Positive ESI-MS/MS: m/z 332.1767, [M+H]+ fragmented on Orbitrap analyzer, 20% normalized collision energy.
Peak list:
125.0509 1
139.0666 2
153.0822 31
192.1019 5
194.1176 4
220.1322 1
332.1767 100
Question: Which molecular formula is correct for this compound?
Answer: C18H22FN3O2
Question: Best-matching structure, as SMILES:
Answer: COc1cc(OC)cc(N2CCCN(c3cccc(F)n3)CC2)c1
